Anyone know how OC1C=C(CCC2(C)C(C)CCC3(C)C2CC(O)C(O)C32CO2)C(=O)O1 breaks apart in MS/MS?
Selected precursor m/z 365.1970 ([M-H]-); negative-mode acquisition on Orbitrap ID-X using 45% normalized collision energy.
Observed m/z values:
m [5–30 %]: 41.0029,44.9978,229.1588
s [> 30 %]: 83.0498,203.1432,243.1743,245.1900,273.1846
